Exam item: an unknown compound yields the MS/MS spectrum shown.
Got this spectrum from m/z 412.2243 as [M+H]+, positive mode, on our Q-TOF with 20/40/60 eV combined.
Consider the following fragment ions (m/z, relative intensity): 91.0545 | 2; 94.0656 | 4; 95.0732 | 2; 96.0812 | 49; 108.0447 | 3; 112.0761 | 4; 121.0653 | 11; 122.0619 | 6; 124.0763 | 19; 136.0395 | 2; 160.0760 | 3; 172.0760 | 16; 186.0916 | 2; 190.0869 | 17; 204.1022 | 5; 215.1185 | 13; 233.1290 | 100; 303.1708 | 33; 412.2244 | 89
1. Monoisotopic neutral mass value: 411.2158
2. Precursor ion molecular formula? C23H30N3O4+
3. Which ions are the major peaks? 303.1708 C17H23N2O3+; 233.1290 C13H17N2O2+; 96.0812 C6H10N+
4. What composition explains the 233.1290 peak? C13H17N2O2+
5. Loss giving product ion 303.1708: C6H7NO
6. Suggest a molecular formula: C23H29N3O4
7. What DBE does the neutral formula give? 11
8. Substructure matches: amide, phenol, methoxy, tertiary amine, benzene ring, piperidine
9. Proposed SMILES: COc1cccc(CN(C)C(=O)CN2CCC(C(=O)Nc3ccccc3O)CC2)c1
10. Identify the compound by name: N-(2-hydroxyphenyl)-1-({[(3-methoxyphenyl)methyl](methyl)carbamoyl}methyl)piperidine-4-carboxamide
